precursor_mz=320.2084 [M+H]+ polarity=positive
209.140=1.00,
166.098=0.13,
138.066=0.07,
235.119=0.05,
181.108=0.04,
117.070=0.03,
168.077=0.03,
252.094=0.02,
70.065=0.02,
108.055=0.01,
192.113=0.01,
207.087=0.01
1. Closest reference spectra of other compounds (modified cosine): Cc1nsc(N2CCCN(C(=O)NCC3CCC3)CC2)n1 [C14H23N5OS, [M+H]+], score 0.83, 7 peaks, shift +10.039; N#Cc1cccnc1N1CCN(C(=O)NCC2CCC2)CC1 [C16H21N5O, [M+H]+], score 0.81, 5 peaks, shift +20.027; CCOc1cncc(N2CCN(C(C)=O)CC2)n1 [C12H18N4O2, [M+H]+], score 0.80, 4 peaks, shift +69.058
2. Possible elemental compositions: C16H25N5O2 (+0.9 ppm), C16H33NOS2 (+2.4 ppm), C13H26FN5O3 (-2.6 ppm), C11H26ClN9 (+3.6 ppm), C14H30N3O3P (-4.2 ppm); 6 CHNOPSFCl formulas within 5 ppm
3. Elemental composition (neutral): C16H25N5O2
4. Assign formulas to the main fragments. 235.119 C11H15N4O2+, 209.140 C10H17N4O+, 181.108 C8H13N4O+, 166.098 C8H12N3O+, 138.066 C6H8N3O+
5. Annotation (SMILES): CCOc1ccc(N2CCN(C(=O)NC3CCCC3)CC2)nn1
6. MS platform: Orbitrap ID-X
7. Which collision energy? NCE 30%
